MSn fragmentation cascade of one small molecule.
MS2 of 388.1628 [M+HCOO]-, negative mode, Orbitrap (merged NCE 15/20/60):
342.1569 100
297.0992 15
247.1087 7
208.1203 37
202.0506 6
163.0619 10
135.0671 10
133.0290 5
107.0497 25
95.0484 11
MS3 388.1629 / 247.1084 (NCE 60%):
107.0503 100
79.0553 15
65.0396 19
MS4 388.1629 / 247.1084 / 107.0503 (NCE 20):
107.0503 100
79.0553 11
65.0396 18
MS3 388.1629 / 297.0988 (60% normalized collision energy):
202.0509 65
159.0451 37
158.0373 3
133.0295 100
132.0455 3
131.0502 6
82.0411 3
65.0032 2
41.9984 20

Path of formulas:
C18H22N5O5-, minus C5H7N3O2 gives C13H15N2O3-, minus C6H8N2O2 gives C7H7O-
C18H22N5O5-, minus C3H9NO2 gives C15H13N4O3-
{"formula": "C17H21N5O3", "smiles": "Cc1nnc2n1CC(C(=O)N(C)C)N(C(=O)Cc1cccc(O)c1)C2"}
